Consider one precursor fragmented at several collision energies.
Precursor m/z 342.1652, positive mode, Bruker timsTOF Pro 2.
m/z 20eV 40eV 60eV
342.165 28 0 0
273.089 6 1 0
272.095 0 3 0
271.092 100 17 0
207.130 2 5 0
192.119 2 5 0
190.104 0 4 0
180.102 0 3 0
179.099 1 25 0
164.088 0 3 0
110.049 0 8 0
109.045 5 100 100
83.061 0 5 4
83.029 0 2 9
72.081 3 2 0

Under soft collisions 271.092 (C12H16FN2O2S+) leads; under hard collisions 109.045 (C7H6F+) leads.
Ion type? [M+H]+. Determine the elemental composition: C16H24FN3O2S. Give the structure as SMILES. O=S(=O)(NC1CCN(Cc2ccccc2F)CC1)N1CCCC1.
